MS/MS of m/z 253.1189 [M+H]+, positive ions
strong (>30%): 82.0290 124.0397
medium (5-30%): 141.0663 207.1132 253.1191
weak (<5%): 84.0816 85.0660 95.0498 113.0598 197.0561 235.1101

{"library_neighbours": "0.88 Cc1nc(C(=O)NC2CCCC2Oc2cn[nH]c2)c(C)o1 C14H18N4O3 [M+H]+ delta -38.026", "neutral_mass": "252.1110", "candidate_formulas": "C12H16N2O4 (+2.4 ppm), C10H18F2N2OS (+3.3 ppm), C12H19ClF2O (+9.4 ppm); 14 CHNOPSFCl formulas within 10 ppm", "formula": "C12H16N2O4", "fragments": "207.1132 C11H15N2O2+, 141.0663 C6H9N2O2+, 124.0397 C6H6NO2+, 113.0598 C6H9O2+, 95.0498 C6H7O+, 84.0816 C5H10N+, 82.0290 C4H4NO+", "rdbe": "6", "groups": "carboxylic acid, amide", "smiles": "C=C(C)CC(NC(=O)c1c(C)noc1C)C(=O)O", "name": "2-[(3,5-dimethyl-1,2-oxazol-4-yl)formamido]-4-methylpent-4-enoic acid", "instrument": "Bruker timsTOF Pro 2", "collision_energy": "stepped 20/40/60 eV", "ccs": "153.9"}
